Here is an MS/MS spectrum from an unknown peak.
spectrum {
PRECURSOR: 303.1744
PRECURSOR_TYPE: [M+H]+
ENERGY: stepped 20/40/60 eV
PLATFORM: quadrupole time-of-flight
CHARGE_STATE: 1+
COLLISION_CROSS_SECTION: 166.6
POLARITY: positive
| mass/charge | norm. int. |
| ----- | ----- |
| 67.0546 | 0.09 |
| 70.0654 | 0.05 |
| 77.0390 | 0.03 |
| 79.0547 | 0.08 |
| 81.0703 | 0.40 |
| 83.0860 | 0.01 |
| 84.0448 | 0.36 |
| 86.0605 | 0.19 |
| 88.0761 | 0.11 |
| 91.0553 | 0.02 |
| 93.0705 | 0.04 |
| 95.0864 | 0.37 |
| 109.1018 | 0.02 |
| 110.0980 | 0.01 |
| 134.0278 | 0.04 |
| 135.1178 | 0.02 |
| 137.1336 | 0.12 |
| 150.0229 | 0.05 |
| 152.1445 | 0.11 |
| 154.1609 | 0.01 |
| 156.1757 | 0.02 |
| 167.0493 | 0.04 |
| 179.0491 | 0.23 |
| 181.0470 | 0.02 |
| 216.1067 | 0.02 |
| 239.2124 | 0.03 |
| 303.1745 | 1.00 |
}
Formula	C14H26N2O3S
Smiles	O=S(=O)(N1CCOCC1)N1CCCC1C1CCCCC1
